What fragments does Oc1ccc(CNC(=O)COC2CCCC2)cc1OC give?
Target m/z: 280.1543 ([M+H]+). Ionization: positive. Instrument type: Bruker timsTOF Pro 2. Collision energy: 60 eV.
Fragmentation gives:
mzs <- c(66.044, 69.069, 93.035, 94.042, 95.051, 122.036, 123.044, 125.025, 137.060)
intensities <- c(56, 57, 53, 1000, 58, 521, 48, 20, 440)
CCS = 253.6
